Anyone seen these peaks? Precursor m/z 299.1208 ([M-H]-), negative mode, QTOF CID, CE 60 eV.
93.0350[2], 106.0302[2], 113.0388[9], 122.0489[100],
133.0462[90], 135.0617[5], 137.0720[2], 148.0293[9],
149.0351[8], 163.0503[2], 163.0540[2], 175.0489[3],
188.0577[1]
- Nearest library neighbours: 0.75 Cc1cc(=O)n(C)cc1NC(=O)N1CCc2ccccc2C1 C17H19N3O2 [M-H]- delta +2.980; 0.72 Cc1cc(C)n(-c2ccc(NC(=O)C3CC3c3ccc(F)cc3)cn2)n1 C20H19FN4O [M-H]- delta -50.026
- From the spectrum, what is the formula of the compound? C17H17FN2O2
- Suggested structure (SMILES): C1(c2ccc(F)cc2)CC1C(=O)Nc1cn(C)c(=O)cc1C
